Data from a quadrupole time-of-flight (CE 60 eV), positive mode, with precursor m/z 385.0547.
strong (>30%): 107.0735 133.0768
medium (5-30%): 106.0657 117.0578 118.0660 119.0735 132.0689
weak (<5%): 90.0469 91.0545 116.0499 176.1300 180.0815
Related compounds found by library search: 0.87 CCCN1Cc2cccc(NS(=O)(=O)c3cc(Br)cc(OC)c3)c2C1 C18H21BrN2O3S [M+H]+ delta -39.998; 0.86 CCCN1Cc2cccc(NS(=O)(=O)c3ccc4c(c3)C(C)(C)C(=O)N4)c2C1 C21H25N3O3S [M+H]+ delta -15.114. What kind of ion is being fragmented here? [M+H]+. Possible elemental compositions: C11H22ClFO7S2 (-1.4 ppm), C17H18Cl2N2O2S (+2.1 ppm), C9H14F5N4O3PS (+7.8 ppm); 212 CHNOPSFCl formulas within 10 ppm. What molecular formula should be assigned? C17H18Cl2N2O2S. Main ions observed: 133.0768 C8H9N2+, 107.0735 C7H9N+, 106.0657 C7H8N+. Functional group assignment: tertiary amine, aniline nitrogen, sulfonamide, benzene ring, aryl chloride. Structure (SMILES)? CC(C)N1Cc2cccc(NS(=O)(=O)c3ccc(Cl)cc3Cl)c2C1.
